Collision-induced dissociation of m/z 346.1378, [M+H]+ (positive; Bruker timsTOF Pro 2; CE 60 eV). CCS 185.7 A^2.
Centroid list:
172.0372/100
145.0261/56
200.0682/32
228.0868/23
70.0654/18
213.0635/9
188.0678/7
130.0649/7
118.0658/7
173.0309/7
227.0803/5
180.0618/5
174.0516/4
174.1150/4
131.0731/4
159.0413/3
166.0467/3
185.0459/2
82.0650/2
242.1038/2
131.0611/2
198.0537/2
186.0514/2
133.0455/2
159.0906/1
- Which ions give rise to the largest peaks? 213.0635 C10H8F3N2+, 200.0682 C10H9F3N+, 172.0372 C8H5F3N+, 145.0261 C7H4F3+, 70.0654 C4H8N+
- Fragment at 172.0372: C8H5F3N+
- Identify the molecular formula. C15H18F3N3O3
- Best-matching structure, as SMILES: O=C(O)CNC(=O)CN1CCN(c2ccc(C(F)(F)F)cc2)CC1
